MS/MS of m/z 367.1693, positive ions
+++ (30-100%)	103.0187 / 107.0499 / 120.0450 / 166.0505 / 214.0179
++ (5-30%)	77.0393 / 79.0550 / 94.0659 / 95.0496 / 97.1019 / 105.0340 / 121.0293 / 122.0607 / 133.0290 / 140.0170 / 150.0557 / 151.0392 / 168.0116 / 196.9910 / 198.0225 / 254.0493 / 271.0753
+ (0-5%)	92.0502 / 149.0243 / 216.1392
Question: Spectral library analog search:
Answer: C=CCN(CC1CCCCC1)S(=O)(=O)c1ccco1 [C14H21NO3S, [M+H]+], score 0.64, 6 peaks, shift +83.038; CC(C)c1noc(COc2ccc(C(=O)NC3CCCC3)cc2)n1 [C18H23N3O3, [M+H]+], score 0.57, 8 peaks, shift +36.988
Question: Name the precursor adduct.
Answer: [M+H]+
Question: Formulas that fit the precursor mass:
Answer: C18H23F5O2 (+0.6 ppm), C18H26N2O4S (+1.9 ppm), C15H25ClF2N4O2 (-3.8 ppm), C11H26F3N4O4P (-6.4 ppm), C17H29F2O2PS (+7.2 ppm); 77 CHNOPSFCl formulas within 10 ppm
Question: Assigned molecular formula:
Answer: C18H26N2O4S
Question: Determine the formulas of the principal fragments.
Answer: 214.0179 C8H8NO4S+; 120.0450 C7H6NO+; 107.0499 C7H7O+; 103.0187 C7H3O+; 79.0550 C6H7+
Question: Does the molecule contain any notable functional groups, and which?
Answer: amide, methoxy, sulfonamide, benzene ring
Question: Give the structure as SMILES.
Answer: COc1ccc(C(=O)NC2CCCC2(C)C)cc1S(=O)(=O)NC1CC1
Question: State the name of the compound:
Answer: 3-(cyclopropylsulfamoyl)-N-(2,2-dimethylcyclopentyl)-4-methoxybenzamide
Question: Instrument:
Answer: Bruker timsTOF Pro 2
Question: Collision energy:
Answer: 40 eV
Question: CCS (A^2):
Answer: 192.8
